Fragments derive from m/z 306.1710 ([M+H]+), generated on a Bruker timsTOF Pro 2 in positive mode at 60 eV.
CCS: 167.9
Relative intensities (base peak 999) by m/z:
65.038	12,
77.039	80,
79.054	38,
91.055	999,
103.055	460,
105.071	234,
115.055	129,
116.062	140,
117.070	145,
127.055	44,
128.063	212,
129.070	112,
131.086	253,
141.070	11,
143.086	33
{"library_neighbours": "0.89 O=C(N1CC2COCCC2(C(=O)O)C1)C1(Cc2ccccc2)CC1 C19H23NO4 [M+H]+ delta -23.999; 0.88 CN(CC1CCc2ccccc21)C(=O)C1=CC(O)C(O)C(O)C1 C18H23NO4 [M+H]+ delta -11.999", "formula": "C17H23NO4", "name": "ethyl 3-[(4-phenyloxan-4-yl)formamido]propanoate", "smiles": "CCOC(=O)CCNC(=O)C1(c2ccccc2)CCOCC1"}
